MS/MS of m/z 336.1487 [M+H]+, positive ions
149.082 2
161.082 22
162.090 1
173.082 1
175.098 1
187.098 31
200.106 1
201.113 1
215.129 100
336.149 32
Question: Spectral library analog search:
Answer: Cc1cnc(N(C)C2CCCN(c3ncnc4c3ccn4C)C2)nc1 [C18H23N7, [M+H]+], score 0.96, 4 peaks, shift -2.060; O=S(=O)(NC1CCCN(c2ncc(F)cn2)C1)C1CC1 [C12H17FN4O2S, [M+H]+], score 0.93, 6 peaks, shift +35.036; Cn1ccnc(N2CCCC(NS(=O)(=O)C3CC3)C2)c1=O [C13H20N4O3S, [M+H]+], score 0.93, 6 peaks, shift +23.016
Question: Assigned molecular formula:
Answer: C15H21N5O2S
Question: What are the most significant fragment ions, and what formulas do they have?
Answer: 215.129 C12H15N4+, 187.098 C10H11N4+, 161.082 C8H9N4+
Question: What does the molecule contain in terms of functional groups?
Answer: sulfonamide, piperidine, pyrimidine
Question: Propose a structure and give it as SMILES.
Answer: Cn1ccc2c(N3CCCC(NS(=O)(=O)C4CC4)C3)ncnc21
Question: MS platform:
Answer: Orbitrap ID-X
Question: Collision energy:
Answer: 45% (normalized)
